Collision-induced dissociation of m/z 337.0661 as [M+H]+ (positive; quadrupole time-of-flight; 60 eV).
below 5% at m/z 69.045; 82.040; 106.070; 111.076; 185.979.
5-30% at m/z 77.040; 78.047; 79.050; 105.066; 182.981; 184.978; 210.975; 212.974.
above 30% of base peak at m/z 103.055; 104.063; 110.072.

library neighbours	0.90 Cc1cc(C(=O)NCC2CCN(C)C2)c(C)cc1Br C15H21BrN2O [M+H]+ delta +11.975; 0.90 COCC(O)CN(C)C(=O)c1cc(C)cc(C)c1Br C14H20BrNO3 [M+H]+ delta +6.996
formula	C14H17BrN4O
precursor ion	C14H18BrN4O+
fragments	110.072 C5H8N3+; 104.063 C8H8+; 103.055 C8H7+
diagnostic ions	77.040 = phenyl
rdbe	8
groups	amide; benzene ring; aryl bromide
smiles	Cc1cc(C)c(Br)c(C(=O)NCCc2nncn2C)c1
name	2-bromo-3,5-dimethyl-N-[2-(4-methyl-4H-1,2,4-triazol-3-yl)ethyl]benzamide
